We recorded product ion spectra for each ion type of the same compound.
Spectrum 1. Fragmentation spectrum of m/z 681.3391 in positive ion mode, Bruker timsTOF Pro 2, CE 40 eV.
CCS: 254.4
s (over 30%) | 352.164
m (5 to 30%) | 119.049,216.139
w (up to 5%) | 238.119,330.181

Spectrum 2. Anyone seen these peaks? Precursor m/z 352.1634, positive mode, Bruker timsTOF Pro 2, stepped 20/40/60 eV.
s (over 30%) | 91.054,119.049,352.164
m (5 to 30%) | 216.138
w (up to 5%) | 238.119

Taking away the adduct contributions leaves 329.1749 from 681.3391 as [2M+Na]+, 329.1742 from 352.1634 as [M+Na]+.
FORMULA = C18H23N3O3
FRAGMENTS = from the [M+Na]+ precursor, 216.138 C14H18NO+, 119.049 C8H7O+, 91.054 C7H7+
SMILES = COCc1nc(C2CCCCCN2C(=O)c2cccc(C)c2)no1
